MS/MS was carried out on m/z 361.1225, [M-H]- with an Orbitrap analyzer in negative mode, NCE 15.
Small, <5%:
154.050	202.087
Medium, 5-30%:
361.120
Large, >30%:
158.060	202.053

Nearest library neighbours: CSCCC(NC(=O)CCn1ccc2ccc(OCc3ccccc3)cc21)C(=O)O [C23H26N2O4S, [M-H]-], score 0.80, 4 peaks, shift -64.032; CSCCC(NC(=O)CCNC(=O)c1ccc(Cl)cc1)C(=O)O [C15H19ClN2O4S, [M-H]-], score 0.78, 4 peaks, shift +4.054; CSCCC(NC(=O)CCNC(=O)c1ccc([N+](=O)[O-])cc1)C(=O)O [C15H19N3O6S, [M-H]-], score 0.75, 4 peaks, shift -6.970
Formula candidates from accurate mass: C18H22N2O4S (-0.7 ppm), C12H25Cl2FN4O3 (+2.8 ppm), C13H22F4N2O3S (+2.9 ppm), C14H29F2O2PS2 (-4.7 ppm); 53 CHNOPSFCl formulas within 5 ppm
Identify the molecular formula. C18H22N2O4S
What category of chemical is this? Amino acids, peptides, and analogues
Tentative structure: CSCCC(NC(=O)CCn1cc(C(C)=O)c2ccccc21)C(=O)O
Which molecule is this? (2S)-2-[3-(3-acetylindol-1-yl)propanoylamino]-4-methylsulfanylbutanoic acid
